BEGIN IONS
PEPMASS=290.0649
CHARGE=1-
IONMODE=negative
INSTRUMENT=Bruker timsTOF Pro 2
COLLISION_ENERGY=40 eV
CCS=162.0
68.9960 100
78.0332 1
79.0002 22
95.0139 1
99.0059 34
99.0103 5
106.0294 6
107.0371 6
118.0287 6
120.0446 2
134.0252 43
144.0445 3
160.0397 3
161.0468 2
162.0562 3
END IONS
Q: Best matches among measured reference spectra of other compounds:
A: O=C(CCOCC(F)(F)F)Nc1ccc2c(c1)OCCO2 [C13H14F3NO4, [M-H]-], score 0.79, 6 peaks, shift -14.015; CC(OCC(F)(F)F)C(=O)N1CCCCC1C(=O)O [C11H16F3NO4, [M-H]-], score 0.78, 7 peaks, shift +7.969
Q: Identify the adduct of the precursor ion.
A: [M-H]-
Q: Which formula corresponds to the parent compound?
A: C12H12F3NO4
Q: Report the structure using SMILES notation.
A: O=C(CCOCC(F)(F)F)Nc1ccc2c(c1)OCO2
Q: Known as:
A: N-(1,3-dioxaindan-5-yl)-3-(2,2,2-trifluoroethoxy)propanamide
